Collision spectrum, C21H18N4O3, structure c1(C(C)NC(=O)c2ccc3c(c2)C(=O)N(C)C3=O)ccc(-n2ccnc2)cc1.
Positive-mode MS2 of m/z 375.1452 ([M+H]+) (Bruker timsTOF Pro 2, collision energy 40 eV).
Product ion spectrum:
#m/z  Intensity
144.069  0.04
144.080  0.05
145.077  0.04
156.068  0.03
171.092  0.70
172.088  0.80
172.100  0.22
188.034  0.03
375.145  1.00
CCS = 204.2
